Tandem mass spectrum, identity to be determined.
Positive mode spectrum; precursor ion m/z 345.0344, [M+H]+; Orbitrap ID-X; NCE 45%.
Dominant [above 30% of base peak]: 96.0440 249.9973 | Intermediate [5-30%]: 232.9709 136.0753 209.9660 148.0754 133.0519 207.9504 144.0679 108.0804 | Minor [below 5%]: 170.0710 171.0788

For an [M+H]+ ion, the uncharged species has mass 345.0344 - 1.0073 = 344.0271 Da.
The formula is C15H13BrN4O (-0.4 ppm, RDBE 11).
Formulas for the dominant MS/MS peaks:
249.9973 C10H9BrN3+, loss of C5H5NO
232.9709 C10H6BrN2+, loss of C5H8N2O
209.9660 C7H5BrN3+, loss of C8H9NO
207.9504 C7H3BrN3+, loss of C8H11NO
148.0754 C9H10NO+, loss of C6H4BrN3
144.0679 C9H8N2+, loss of C6H6BrN2O
136.0753 C8H10NO+, loss of C7H4BrN3
108.0804 C7H10N+, loss of C8H4BrN3O
96.0440 C5H6NO+, loss of C10H8BrN3
Explained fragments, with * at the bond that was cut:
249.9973 *CC1CN(c2ncc(Br)cc2C#N)C1
148.0754 *CC(C*)COc1cccnc1
96.0440 *Oc1cccnc1
Annotation: N#Cc1cc(Br)cnc1N1CC(COc2cccnc2)C1, C15H13BrN4O
